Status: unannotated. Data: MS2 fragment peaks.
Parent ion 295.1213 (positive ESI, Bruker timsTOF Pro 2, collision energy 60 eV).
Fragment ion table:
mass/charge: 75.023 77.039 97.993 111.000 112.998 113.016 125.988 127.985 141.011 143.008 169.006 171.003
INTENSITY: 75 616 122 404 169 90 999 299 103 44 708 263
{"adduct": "[M+H]+", "formula": "C15H19ClN2O2", "smiles": "COc1ccc(C(=O)N2CC3CNCC3(C)C2)c(Cl)c1", "name": "rac-(3aR,6aS)-2-(2-chloro-4-methoxybenzoyl)-3a-methyl-octahydropyrrolo[3,4-c]pyrrole"}
